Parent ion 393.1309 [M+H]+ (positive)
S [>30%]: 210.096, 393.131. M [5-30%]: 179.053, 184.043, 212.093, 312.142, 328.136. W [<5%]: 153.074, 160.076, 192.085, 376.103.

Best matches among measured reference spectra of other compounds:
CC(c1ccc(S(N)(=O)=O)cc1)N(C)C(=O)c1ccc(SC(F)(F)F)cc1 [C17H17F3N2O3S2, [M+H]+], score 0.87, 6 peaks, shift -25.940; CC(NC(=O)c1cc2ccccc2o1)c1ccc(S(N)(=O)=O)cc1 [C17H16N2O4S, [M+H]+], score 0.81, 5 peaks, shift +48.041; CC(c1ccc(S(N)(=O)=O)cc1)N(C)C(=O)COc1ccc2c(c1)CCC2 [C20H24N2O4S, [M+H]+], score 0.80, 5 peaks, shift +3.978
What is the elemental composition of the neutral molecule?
C19H24N2O3S2
Assigned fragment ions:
210.096 C11H16NOS+, 184.043 C8H10NO2S+, 179.053 C10H11OS+
Structure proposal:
C1CCCCc2cc(C(=O)N(C)C(C)c3ccc(S(N)(=O)=O)cc3)sc21
Record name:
N-methyl-N-[1-(4-sulfamoylphenyl)ethyl]-4H,5H,6H,7H,8H-cyclohepta[b]thiophene-2-carboxamide
Which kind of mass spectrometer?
Bruker timsTOF Pro 2
Collision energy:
20 eV
CCS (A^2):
201.2
